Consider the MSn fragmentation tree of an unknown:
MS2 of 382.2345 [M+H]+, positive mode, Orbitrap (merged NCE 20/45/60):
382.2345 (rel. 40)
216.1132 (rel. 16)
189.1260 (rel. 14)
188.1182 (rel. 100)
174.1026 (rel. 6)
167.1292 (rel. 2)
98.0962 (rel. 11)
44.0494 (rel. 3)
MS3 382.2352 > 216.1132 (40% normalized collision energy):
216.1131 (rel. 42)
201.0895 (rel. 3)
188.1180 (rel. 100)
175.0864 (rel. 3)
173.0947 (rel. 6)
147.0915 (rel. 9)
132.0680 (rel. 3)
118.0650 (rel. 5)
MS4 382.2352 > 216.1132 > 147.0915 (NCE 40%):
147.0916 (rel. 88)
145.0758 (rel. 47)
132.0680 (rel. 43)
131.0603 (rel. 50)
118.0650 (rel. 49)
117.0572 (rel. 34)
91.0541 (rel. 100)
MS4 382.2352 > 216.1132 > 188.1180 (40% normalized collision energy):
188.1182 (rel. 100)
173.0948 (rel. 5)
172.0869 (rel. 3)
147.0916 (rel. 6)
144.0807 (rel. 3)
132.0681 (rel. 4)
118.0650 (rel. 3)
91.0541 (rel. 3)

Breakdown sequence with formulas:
C20H28N7O+ -(C8H14N4)-> C12H14N3O+ -(CO)-> C11H14N3+
- Empirical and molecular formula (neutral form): C20H27N7O
- Report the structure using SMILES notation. n1c(C)c(CC(=O)N2CCCC(Cn3ccnn3)C2)c(C)c2c(C)nn(C)c12
